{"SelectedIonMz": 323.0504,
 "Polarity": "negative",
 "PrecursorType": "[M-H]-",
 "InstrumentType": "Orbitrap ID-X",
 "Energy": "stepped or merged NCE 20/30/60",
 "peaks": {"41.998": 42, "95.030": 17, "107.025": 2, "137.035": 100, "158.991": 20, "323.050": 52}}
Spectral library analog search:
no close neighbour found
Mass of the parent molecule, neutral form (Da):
324.0580
Which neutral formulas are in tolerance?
C13H15ClF2O5 (+0.2 ppm), C25H8O (+0.5 ppm), C14H13FN2O4S (-1.0 ppm), C7H16ClF2N4O4P (+3.4 ppm); 46 CHNOPSFCl formulas within 5 ppm
Formula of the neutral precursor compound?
C14H13FN2O4S
Ion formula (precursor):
C14H12FN2O4S-
Lost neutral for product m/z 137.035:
C8H7FO2S
Propose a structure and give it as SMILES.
Cc1cc(C(=O)N2CC(S(=O)(=O)c3ccc(F)cc3)C2)no1
